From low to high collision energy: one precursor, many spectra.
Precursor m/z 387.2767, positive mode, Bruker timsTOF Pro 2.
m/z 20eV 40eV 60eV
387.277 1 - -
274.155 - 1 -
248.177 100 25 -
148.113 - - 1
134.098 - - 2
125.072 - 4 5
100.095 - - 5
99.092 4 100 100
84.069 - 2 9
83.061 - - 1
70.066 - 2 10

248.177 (C14H22N3O+) dominates at low energy and 99.092 (C5H11N2+) at high energy.
Ion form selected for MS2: [M+H]+
Q: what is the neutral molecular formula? C22H34N4O2
Best-matching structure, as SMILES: Cc1cccc(NC(=O)CN2CCN(C(=O)NC3CCC(C)CC3)CC2)c1C
Molecule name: 4-{[(2,3-dimethylphenyl)carbamoyl]methyl}-N-(4-methylcyclohexyl)piperazine-1-carboxamide
